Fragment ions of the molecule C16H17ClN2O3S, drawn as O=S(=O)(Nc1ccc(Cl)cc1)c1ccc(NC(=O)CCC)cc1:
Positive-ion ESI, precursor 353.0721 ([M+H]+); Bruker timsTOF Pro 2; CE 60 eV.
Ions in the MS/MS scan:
66.047:5
90.033:3 C6H4N+
92.049:14 C6H6N+
93.057:100 C6H7N+
99.000:26
108.045:10
126.011:11 C6H5ClN+
127.019:14 C9H3O+
163.100:6
CCS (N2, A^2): 189.0
